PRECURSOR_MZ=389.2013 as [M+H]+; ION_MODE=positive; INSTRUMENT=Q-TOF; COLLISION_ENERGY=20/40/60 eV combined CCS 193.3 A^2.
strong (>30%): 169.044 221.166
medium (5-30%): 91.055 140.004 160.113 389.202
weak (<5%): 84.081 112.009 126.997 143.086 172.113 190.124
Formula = C20H28N4O2S
Groups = alcohol, tertiary amine, urea, benzene ring, pyrrolidine, thiazole
Smiles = CCCc1cnc(NC(=O)N(C)CC2(O)CCN(Cc3ccccc3)C2)s1
